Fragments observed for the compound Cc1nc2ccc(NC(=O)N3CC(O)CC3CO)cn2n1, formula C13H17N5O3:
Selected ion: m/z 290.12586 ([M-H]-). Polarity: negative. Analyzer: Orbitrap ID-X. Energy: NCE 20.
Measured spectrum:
Big peaks (>30%): 290.12521, 147.06696, 116.07118
Mid-size peaks (5-30%): 173.04617
